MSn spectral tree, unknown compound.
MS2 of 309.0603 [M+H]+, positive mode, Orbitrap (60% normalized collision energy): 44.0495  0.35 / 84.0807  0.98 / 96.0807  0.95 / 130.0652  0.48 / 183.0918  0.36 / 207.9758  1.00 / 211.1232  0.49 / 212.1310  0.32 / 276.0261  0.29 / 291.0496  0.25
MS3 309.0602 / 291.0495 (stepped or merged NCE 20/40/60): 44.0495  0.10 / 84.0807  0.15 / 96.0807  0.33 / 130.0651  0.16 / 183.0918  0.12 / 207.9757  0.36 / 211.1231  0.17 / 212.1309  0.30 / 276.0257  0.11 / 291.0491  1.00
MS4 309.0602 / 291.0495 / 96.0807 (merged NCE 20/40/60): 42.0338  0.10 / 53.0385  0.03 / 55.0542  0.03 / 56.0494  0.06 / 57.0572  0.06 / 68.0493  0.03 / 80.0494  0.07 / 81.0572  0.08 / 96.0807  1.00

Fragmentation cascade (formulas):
C14H18BrN2O+, minus H2O gives C14H16BrN2+, minus C8H6BrN gives C6H10N+
Give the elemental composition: C14H17BrN2O. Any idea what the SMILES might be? CN1CCCC1C(O)c1c[nH]c2ccc(Br)cc12.
